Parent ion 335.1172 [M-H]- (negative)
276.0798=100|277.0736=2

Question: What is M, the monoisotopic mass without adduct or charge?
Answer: 336.1241
Question: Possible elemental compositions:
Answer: C17H21ClN2O3 (+1.2 ppm), C13H22FN2O5P (-1.7 ppm), C15H18ClFN6 (-6.2 ppm), C10H15F3N8O2 (-7.5 ppm), C15H20ClF3N2O (+8.5 ppm); 65 CHNOPSFCl formulas within 10 ppm
Question: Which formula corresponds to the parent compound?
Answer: C17H21ClN2O3
Question: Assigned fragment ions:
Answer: 276.0798 C15H15ClNO2-
Question: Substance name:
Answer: 2-{1-[1-(3-chlorophenyl)cyclopropanecarbonyl]-3-hydroxypiperidin-3-yl}acetamide
Question: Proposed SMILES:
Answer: NC(=O)CC1(O)CCCN(C(=O)C2(c3cccc(Cl)c3)CC2)C1
Question: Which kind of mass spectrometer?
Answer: Bruker timsTOF Pro 2
Question: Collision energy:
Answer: 20 eV
Question: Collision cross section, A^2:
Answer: 177.6
